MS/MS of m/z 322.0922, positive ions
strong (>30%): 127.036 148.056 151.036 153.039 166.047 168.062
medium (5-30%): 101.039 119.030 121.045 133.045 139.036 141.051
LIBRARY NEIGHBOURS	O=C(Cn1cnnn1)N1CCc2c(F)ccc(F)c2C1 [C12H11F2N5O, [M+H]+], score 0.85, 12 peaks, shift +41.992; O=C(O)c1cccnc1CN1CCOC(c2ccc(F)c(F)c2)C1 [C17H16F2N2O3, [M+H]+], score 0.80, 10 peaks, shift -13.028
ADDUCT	[M+H]+
NEUTRAL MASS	321.0846
FORMULA	C13H17F2NO4S
SMILES	COCCS(=O)(=O)N1CCOC(c2ccc(F)cc2F)C1
INSTRUMENT	Bruker timsTOF Pro 2
COLLISION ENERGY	60 eV
CCS	166.2
